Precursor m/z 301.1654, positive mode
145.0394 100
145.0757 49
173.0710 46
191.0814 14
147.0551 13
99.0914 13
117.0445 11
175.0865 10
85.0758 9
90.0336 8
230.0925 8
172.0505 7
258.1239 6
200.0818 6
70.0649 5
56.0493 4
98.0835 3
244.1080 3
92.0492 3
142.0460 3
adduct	[M+H]+
formula	C16H20N4O2
fragments	173.0710 C10H9N2O+, 145.0757 C9H9N2+, 145.0394 C8H5N2O+
smiles	CCn1c(=O)c(C(=O)N2CCN(C)CC2)nc2ccccc21
name	1-ETHYL-3-(4-METHYLPIPERAZINE-1-CARBONYL)-1,2-DIHYDROQUINOXALIN-2-ONE
instrument	Orbitrap ID-X
collision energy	60% (normalized)
